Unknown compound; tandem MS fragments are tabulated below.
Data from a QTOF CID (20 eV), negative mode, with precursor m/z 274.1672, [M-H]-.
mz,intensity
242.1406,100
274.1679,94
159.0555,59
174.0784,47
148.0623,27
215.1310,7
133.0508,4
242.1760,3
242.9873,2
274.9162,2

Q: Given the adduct [M-H]-, what is the neutral mass? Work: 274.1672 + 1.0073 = 275.1745 Da.
Of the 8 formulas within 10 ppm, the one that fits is C14H21N5O (-0.5 ppm, RDBE 7).
Interpreting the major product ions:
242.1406 C13H16N5-, loss of methanol (CH4O)
215.1310 C12H15N4-, loss of C2H5NO
174.0784 C8H8N5-, loss of C6H12O
148.0623 C6H6N5-, loss of C8H14O
133.0508 C6H5N4-, loss of C8H15NO
Substructures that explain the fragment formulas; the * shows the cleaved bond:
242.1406 *C1(C)CC(Nc2ccc3nnc(C)n3n2)C1(C)C
174.0784 *CC(*)Nc1ccc2nnc(C)n2n1
148.0623 *Nc1ccc2nnc(C)n2n1
133.0508 *c1ccc2nnc(C)n2n1
So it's C1(Nc2ccc3nnc(C)n3n2)CC(C)(OC)C1(C)C, which fits C14H21N5O.
